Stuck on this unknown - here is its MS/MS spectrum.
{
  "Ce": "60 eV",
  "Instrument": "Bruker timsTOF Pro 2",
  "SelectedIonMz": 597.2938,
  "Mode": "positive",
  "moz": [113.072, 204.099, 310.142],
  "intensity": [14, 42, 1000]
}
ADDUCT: [2M+Na]+
FORMULA: C17H21NO3
SMILES: O=C(C1CCc2ccccc2O1)N1CCOCC12CCC2
